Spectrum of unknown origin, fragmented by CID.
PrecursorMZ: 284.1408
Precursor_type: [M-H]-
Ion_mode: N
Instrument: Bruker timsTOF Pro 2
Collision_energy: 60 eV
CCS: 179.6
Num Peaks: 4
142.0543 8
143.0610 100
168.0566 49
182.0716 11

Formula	C16H19N3O2
Groups	amide, alcohol, benzene ring, imidazole
Smiles	O=C(NCC1(O)CCCC1)c1c[nH]c(-c2ccccc2)n1
Name	N-[(1-hydroxycyclopentyl)methyl]-2-phenyl-1H-imidazole-4-carboxamide
